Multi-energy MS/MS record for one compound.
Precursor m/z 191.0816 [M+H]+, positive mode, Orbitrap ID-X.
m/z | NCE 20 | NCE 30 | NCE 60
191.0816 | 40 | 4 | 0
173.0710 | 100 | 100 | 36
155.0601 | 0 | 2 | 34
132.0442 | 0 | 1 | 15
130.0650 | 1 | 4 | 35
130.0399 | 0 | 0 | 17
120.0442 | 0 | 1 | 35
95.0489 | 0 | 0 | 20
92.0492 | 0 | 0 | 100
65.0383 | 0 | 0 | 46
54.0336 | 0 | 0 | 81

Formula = C10H10N2O2
Name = Chrysogine
Smiles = CC(O)c1nc(=O)c2ccccc2[nH]1
